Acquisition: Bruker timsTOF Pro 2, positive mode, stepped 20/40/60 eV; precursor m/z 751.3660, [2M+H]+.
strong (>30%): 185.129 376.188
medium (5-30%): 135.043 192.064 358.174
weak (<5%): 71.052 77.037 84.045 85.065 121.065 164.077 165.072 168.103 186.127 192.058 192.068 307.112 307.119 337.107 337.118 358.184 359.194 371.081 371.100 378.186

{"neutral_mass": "375.1794", "formula": "C19H25N3O5", "smiles": "c1(C(=O)NCC(=O)NC2CCC(=O)NC2C2CCCO2)cccc(OC)c1"}
